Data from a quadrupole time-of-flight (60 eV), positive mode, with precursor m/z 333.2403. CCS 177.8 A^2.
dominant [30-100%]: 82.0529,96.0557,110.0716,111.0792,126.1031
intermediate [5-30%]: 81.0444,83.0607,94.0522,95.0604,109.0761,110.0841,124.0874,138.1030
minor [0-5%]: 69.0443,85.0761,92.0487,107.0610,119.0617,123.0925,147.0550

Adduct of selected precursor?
[M+H]+
From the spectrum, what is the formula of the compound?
C17H28N6O
Propose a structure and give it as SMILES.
n1(C(C)C)cc(C2OCCC2NCc2cnc(N(C)C)n2C)cn1
